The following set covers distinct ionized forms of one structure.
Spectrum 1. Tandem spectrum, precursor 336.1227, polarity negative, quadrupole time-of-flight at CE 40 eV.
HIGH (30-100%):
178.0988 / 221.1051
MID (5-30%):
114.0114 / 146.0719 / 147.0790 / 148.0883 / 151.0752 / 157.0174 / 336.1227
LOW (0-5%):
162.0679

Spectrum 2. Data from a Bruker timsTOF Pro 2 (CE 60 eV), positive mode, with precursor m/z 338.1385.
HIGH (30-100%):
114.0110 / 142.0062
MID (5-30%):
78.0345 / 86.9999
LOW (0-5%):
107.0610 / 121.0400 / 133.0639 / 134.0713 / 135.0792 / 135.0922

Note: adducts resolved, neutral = 337.1300 from 336.1227 as [M-H]-, 337.1312 from 338.1385 as [M+H]+.
formula: C15H20ClN5O2
fragments: from the [M+H]+ precursor, 142.0062 C6H5ClNO+, 135.0922 C8H11N2+, 134.0713 C7H8N3+, 114.0110 C5H5ClN+, 78.0345 C5H4N+
smiles: COCc1n[nH]c(C2CCCCN2C(=O)c2cc(Cl)cn2C)n1
